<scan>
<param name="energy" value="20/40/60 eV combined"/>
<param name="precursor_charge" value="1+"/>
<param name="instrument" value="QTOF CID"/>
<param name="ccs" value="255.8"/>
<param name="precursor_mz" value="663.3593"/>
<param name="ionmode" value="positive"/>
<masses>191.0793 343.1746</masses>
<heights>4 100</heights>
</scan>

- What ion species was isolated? [2M+Na]+
- Monoisotopic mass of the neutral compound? 320.1848
- Determine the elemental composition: C16H24N4O3
- Fragmentation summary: 343.1746 C16H24N4NaO3+, 191.0793 C8H12N2NaO2+
- Translate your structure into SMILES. CCOc1ncccc1CNC(=O)NCCC(=O)N1CCCC1
